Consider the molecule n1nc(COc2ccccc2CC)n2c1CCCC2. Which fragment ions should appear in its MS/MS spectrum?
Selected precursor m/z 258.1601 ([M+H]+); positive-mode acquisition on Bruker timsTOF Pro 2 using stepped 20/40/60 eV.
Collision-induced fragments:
95.061	4
96.056	3
97.064	5
110.072	6
122.072	9
136.088	97
137.095	100
258.161	43
